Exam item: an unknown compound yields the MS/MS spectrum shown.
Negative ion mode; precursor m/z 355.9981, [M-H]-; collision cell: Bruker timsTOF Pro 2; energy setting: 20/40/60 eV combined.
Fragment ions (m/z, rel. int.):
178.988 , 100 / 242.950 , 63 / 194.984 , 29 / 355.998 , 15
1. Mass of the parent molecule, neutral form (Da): 357.0049
2. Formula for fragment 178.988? C7H3ClF3-
3. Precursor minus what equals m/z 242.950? C5H7NO2
4. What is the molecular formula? C12H11ClF3NO4S
5. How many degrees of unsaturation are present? 6
6. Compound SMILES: O=C(O)C1CCCN1S(=O)(=O)c1cc(Cl)ccc1C(F)(F)F
